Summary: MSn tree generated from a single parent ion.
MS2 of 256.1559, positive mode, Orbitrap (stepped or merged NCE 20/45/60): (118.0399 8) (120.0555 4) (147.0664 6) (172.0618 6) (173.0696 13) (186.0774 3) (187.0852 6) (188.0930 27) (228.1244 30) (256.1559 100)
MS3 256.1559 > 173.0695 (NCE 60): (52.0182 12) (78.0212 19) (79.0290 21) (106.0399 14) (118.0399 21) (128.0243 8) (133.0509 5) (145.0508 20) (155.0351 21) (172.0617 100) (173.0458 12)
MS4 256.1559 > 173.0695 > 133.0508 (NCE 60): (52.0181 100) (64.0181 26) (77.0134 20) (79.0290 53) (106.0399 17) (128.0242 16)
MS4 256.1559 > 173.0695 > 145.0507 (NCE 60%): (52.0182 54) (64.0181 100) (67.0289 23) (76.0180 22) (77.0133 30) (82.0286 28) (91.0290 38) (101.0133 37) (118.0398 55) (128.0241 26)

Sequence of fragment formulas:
C14H18N5+ -(C6H11)-> C8H7N5+ -(C2H2N)-> C6H5N4+
C14H18N5+ -(C6H11)-> C8H7N5+ -(CH2N)-> C7H5N4+
{"adduct": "[M+H]+", "formula": "C14H17N5", "smiles": "Cc1nn(C)c2nc(NCC3CCC3)c(C#N)cc12"}
